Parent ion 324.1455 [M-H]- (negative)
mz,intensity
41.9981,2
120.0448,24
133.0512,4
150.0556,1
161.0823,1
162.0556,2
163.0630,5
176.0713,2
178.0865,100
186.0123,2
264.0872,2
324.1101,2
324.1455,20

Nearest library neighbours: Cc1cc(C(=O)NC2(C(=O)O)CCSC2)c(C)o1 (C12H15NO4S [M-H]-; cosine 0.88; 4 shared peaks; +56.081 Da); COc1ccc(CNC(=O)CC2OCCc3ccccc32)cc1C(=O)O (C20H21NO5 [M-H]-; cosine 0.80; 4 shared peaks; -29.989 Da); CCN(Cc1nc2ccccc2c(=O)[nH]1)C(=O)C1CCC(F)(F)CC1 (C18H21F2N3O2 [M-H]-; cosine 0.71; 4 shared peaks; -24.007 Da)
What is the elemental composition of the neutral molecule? C17H19N5O2
Putative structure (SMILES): N(Cc1cccc(OC)c1)C(=O)CCNc1cnc2cnccn12
Known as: 3-({IMIDAZO[1,2-A]PYRAZIN-3-YL}AMINO)-N-[(3-METHOXYPHENYL)METHYL]PROPANAMIDE
Which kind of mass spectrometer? Orbitrap ID-X
Energy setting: merged NCE 20/30/60
